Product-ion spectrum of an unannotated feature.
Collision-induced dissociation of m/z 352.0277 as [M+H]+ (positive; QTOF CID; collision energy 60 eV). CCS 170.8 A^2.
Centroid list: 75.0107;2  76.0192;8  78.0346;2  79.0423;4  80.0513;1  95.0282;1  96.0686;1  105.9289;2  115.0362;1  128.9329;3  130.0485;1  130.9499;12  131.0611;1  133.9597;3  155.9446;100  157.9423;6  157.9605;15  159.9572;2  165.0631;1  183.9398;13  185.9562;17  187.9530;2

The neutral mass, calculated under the [M+H]+ assumption, is 352.0277 - 1.0073 = 351.0204 Da.
Elemental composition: C12H13BrF3N3O, +2.9 ppm, RDBE 6.
The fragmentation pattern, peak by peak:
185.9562 C6H5BrNO+, loss of C6H9F3N2
183.9398 C6H3BrNO+, loss of C6H11F3N2
157.9605 C5H5BrN+, loss of C7H9F3N2O
155.9446 C5H3BrN+, loss of C7H11F3N2O
The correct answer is 1-(5-bromopyridine-3-carbonyl)-6-(trifluoromethyl)piperidin-3-amine, C12H13BrF3N3O, SMILES C1CC(N)CN(C(=O)c2cncc(Br)c2)C1C(F)(F)F.
